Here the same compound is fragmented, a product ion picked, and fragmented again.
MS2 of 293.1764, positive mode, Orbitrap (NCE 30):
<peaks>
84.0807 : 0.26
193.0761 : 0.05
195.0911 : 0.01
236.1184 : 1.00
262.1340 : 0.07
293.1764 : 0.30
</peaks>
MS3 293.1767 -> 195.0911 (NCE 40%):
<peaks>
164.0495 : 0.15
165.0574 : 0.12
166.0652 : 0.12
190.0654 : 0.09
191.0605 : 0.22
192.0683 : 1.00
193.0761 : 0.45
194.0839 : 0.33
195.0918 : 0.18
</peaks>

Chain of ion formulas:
C18H21N4+ -(C5H10N2)-> C13H11N2+
Question: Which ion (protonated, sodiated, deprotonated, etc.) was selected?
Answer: [M+H]+
Question: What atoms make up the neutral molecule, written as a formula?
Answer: C18H20N4
Question: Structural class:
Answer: Benzodiazepines / Dibenzodiazepines
Question: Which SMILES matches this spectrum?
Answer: C1CN(C2=Nc3ccccc3Nc3ccccc32)CCN1C
Question: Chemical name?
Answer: Deschloroclozapine
